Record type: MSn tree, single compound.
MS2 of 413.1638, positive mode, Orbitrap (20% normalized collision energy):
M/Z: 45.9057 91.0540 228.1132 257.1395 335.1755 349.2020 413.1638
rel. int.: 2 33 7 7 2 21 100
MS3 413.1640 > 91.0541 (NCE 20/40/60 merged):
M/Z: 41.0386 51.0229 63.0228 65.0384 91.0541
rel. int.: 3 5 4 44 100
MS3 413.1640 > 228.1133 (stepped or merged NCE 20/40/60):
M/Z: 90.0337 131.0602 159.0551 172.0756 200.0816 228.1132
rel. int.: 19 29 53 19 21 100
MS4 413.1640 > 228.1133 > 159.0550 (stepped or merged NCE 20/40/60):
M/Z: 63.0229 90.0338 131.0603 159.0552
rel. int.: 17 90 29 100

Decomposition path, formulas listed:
C21H25N4O3S+ -(C14H18N4O3S)-> C7H7+
C21H25N4O3S+ -(C8H11NO2S)-> C13H14N3O+ -(C4H7N)-> C9H7N2O+
{"adduct": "[M+H]+", "formula": "C21H24N4O3S", "smiles": "CN(C1CCN(c2nc3ccccc3c(=O)n2C)C1)S(=O)(=O)Cc1ccccc1"}
